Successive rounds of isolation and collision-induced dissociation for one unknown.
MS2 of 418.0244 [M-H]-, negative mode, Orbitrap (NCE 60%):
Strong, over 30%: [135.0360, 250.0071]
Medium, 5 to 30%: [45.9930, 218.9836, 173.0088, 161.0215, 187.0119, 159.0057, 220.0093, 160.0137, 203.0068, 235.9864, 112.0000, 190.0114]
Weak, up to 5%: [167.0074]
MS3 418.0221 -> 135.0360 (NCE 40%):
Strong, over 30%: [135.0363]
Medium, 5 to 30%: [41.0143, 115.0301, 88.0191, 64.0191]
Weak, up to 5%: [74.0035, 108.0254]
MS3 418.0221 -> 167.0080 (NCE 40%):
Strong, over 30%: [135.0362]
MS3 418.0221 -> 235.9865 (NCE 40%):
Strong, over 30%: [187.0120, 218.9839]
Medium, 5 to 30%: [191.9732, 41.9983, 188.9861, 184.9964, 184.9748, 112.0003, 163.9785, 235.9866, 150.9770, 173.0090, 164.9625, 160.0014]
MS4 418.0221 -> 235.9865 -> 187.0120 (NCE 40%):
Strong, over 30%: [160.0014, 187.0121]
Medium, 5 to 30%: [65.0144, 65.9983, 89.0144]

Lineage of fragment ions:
C14H8F4N5O4S- -(C7H4F3N3O4)-> C7H4FN2S-
Which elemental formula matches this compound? C14H9F4N5O4S. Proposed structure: O=[N+]([O-])c1cc(C(F)(F)F)cc([N+](=O)[O-])c1NNC(=S)Nc1ccc(F)cc1.
